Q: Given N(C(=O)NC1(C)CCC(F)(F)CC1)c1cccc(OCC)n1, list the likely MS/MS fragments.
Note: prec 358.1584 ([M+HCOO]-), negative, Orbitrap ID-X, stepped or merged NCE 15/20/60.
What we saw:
m/z | rel. int.
137.072 | 100
109.040 | 79
312.153 | 71
44.998 | 54
108.032 | 12
66.034 | 3
358.159 | 2
